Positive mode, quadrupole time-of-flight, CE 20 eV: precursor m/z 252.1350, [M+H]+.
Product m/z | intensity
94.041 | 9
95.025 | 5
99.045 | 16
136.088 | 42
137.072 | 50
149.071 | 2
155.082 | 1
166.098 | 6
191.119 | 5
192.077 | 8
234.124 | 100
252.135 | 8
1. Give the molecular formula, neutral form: C12H17N3O3
2. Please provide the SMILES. CC(C)n1ccc(C(=O)NCC2(C(=O)O)CC2)n1
